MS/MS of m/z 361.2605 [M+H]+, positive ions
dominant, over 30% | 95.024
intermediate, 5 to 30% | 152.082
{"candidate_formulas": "C17H33FN4O3 (-1.2 ppm), C20H32N4O2 (+1.9 ppm), C13H29FN10O (+6.2 ppm), C18H31F3N4 (+8.7 ppm), C16H28N10 (+9.4 ppm); 18 CHNOPSFCl formulas within 10 ppm", "formula": "C20H32N4O2", "fragments": "152.082 C7H10N3O+; 95.024 C4H3N2O+", "smiles": "CCN(CC(=O)N1CCCCCC1)C(=O)c1ccn(C2CCCCC2)n1", "instrument": "Bruker timsTOF Pro 2", "collision_energy": "60 eV", "ccs": "188.5"}
